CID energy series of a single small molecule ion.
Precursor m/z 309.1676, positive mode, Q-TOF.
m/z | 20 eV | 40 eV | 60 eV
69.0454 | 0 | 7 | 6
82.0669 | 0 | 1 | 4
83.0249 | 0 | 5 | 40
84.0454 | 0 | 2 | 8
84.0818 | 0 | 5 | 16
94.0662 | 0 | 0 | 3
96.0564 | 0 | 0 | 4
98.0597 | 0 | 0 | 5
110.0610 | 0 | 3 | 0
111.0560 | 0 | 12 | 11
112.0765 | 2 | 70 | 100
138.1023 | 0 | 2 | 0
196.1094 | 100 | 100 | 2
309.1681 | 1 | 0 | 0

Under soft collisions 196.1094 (C9H14N3O2+) leads; under hard collisions 112.0765 (C6H10NO+) leads.
{"adduct": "[M+H]+", "formula": "C13H20N6O3", "smiles": "Cc1noc(C2CN(Cc3nc(N(C)C)no3)CC(C)O2)n1"}
